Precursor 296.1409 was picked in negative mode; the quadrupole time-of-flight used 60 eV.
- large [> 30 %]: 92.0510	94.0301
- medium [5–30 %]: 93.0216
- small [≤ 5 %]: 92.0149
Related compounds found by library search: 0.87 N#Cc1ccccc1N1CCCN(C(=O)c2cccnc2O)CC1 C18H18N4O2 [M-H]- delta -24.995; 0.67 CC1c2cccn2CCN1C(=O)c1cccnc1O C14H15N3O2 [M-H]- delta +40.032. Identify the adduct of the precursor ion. [M-H]-. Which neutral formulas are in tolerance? C17H19N3O2 (+1.5 ppm), C10H16FN9O (+6.7 ppm), C12H25FNO4P (-7.9 ppm), C15H18F3N3 (+9.7 ppm); 23 CHNOPSFCl formulas within 10 ppm. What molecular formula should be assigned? C17H19N3O2. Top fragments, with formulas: 94.0301 C5H4NO-; 93.0216 C5H3NO-; 92.0510 C6H6N-. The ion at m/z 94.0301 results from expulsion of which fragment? C12H14N2O. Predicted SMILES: O=C(c1cccnc1O)N1CCCC(Nc2ccccc2)C1.
